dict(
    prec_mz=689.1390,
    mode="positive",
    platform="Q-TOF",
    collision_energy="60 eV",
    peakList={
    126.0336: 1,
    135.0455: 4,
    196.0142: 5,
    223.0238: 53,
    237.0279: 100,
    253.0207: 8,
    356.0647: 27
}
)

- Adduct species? [2M+Na]+
- Which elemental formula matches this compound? C18H11N3O4
- MS2 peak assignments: 356.0647 C18H11N3NaO4+
- Functional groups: amide, benzene ring
- In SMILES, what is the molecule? O=C(Nc1nonc1-c1ccccc1)c1cc2ccccc2oc1=O
- Proposed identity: 2-oxo-N-(4-phenyl-1,2,5-oxadiazol-3-yl)-2H-chromene-3-carboxamide
